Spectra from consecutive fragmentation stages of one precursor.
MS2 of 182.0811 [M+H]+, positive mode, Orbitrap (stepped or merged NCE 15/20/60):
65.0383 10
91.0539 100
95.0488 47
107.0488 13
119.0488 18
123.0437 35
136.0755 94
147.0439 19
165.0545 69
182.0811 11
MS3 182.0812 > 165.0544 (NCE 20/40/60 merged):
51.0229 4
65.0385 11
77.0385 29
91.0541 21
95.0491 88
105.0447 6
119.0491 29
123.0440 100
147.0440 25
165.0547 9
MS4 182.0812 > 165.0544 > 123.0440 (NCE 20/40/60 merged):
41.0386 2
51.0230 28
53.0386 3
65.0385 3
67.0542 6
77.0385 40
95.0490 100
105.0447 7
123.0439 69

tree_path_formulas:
C9H12NO3+ -(H3N)-> C9H9O3+ -(C2H2O)-> C7H7O2+
formula: C9H11NO3
smiles: O=C(O)C(N)Cc1ccc(O)cc1
name: L-tyrosine
